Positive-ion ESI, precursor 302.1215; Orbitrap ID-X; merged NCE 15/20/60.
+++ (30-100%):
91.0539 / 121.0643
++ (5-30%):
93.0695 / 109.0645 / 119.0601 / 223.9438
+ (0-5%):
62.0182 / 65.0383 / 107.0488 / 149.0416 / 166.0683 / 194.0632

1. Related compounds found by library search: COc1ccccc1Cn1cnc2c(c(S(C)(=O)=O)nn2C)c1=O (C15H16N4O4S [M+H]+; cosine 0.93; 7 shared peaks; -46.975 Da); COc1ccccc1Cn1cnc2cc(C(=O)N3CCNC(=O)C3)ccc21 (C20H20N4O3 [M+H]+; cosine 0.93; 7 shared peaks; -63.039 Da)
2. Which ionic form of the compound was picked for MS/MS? [M+H]+
3. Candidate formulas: C17H19NO2S (+1.9 ppm), C8H20ClN5O5 (-3.6 ppm), C9H23N3O4S2 (+4.1 ppm), C7H20FN7OS2 (-4.2 ppm); 16 CHNOPSFCl formulas within 5 ppm
4. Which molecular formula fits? C17H19NO2S
5. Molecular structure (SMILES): COc1ccccc1CNC(=O)CSc1ccc(C)cc1
